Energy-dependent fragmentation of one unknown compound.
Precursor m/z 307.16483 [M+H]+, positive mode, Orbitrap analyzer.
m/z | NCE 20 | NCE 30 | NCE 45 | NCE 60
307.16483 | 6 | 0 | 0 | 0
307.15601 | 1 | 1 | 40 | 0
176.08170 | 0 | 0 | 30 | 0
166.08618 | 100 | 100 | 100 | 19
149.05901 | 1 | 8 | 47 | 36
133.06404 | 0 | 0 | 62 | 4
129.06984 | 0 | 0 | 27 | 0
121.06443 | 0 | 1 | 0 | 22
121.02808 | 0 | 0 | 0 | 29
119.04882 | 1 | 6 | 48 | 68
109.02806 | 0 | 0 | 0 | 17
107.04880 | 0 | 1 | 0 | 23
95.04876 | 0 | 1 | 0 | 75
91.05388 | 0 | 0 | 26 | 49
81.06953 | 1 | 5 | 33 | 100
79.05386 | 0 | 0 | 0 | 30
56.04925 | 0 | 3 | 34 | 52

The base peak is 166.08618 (C9H12NO2+) when the collision energy is low and 81.06953 (C6H9+) when it is high.
FRAGMENTS	166.08618 C9H12NO2+, 149.05901 C9H9O2+, 133.06404 C9H9O+, 121.06443 C8H9O+, 121.02808 C7H5O2+, 119.04882 C8H7O+, 109.02806 C6H5O2+, 107.04880 C7H7O+
FORMULA	C16H22N2O4
SMILES	O=C(NCC1COc2ccccc2O1)NC1CCC(O)CC1
